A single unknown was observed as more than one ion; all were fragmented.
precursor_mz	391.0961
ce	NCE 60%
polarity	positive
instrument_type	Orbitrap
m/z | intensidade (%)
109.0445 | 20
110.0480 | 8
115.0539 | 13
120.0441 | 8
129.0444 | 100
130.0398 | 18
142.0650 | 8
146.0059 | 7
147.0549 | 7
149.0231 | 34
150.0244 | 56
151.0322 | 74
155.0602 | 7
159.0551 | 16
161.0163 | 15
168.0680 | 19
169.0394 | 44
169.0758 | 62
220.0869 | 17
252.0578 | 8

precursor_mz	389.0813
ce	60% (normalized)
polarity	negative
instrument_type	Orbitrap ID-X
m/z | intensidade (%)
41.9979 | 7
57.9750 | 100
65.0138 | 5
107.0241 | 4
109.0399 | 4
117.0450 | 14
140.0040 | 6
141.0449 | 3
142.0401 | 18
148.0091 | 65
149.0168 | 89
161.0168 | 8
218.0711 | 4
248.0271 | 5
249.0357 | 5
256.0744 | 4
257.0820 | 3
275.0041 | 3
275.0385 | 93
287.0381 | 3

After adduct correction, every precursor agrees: 390.0888 from 391.0961 as [M+H]+; 390.0886 from 389.0813 as [M-H]-.
Formula:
C19H14N6O2S
Formula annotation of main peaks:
from the [M-H]- precursor, 149.0168 C7H5N2S-, 148.0091 C7H4N2S-, 117.0450 C7H5N2-
Structure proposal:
CCOC(=O)c1nnn2c1nc(Sc1nc3ccccc3[nH]1)c1ccccc12
Assigned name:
ethyl 5-(1H-benzimidazol-2-ylsulfanyl)[1,2,3]triazolo[1,5-a]quinazoline-3-carboxylate
